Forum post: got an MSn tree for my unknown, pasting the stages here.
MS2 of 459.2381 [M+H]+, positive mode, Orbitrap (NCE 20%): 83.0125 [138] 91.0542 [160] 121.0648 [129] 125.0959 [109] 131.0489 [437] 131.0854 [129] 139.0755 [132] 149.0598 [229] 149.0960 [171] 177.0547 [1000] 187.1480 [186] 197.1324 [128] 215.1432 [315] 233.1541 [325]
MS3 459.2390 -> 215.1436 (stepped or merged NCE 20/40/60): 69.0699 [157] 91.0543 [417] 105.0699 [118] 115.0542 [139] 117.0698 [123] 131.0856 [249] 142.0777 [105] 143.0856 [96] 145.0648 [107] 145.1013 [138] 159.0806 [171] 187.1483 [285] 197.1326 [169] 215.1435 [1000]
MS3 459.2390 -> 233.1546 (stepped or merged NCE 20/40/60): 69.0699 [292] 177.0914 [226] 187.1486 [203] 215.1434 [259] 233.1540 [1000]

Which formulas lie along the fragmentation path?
C26H35O7+ -(C11H16O6)-> C15H19O+
C26H35O7+ -(C11H14O5)-> C15H21O2+
Formula	C26H34O7
Class	Lipids and lipid-like molecules > Fatty Acyls > Fatty acids and conjugates
Smiles	COC1C(OC(=O)C=CC=CC=CC=CC(=O)O)CCC2(CO2)C1C1(C)OC1CC=C(C)C
Name	fumagillin
